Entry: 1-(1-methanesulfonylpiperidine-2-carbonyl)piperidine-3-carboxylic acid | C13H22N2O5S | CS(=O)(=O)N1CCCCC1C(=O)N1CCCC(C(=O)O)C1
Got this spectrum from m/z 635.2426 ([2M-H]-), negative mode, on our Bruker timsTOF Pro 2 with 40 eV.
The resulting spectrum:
MAJOR: m/z 317.117 [C13H21N2O5S-]
MODERATE: m/z 237.124 [C12H17N2O3-]; 78.986 [CH3O2S-]; 239.140 [C12H19N2O3-]
MINOR: m/z 273.126 [C12H21N2O3S-]
